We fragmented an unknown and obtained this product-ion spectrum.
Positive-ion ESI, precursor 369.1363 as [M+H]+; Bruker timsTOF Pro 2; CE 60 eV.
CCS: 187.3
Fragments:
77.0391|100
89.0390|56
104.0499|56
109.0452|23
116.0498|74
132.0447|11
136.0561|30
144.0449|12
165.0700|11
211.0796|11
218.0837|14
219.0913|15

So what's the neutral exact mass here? 368.1285
Which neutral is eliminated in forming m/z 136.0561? C11H11N3O3
Which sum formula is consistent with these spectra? C19H17FN4O3
Hydrogen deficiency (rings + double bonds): 13
What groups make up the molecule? ester, amide, benzene ring, aryl fluoride
Resolved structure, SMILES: O=C(c1cn(-c2ccccc2)nn1)N(CC(=O)OCC)c1ccccc1F
